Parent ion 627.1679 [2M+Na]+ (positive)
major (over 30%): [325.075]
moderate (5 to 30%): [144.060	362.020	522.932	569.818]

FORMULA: C13H13F3N2O3
SMILES: O=C(O)CC1CCCN1C(=O)c1ncccc1C(F)(F)F
INSTRUMENT: Bruker timsTOF Pro 2
COLLISION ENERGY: 60 eV
CCS: 223.1
